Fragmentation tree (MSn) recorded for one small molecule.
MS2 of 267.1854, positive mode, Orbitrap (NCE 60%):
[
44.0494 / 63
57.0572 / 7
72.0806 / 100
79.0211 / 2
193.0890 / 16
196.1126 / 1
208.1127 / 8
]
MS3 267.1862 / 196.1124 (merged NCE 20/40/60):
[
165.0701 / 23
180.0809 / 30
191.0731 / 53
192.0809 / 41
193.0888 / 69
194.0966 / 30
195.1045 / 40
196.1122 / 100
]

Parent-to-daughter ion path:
C18H23N2+, minus C4H9N gives C14H14N+
- Adduct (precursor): [M+H]+
- What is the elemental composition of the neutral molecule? C18H22N2
- Structure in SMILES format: CNCCCN1c2ccccc2CCc2ccccc21
- Name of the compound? desipramine
